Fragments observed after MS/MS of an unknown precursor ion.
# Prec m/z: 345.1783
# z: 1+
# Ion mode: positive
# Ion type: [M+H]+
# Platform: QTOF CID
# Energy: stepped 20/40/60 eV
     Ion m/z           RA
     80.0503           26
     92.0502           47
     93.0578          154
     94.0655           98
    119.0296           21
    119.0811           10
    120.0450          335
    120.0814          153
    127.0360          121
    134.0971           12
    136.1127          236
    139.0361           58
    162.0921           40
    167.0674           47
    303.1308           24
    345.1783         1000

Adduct [M+H]+ -> M = 345.1783 - 1.0073 = 344.1710 Da
Mass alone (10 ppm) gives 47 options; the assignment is C20H22F2N2O, error +2.9 ppm, RDBE 10.
My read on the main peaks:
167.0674 C10H9F2+, loss of C10H14N2O
162.0921 C10H12NO+, loss of C10H11F2N
139.0361 C8H5F2+, loss of C12H18N2O
127.0360 C7H5F2+, loss of C13H18N2O
120.0450 C7H6NO+, loss of C13H17F2N
94.0655 C6H8N+, loss of C14H15F2NO
93.0578 C6H7N+, loss of C14H16F2NO
Substructure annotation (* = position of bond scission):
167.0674 *CC1(c2ccc(F)cc2F)CC1
162.0921 *C(=O)C(c1ccncc1)C(C)C
120.0450 *C(=O)C(*)c1ccncc1
94.0655 *C(*)c1ccncc1
Output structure CC(C)C(C(=O)NCC1(c2ccc(F)cc2F)CC1)c1ccncc1, formula C20H22F2N2O.
